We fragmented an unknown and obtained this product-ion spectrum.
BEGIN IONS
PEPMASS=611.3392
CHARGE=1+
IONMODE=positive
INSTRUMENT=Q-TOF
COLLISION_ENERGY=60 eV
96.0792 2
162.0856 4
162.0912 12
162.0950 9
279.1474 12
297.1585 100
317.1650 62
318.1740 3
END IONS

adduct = [2M+Na]+
neutral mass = 294.1744
fragments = 162.0912 C10H12NO+
formula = C16H23FN2O2
smiles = Cc1cc(C(=O)N2CCCC(F)(CO)C2)c(C)n1C1CC1
name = [1-(1-cyclopropyl-2,5-dimethyl-1H-pyrrole-3-carbonyl)-3-fluoropiperidin-3-yl]methanol
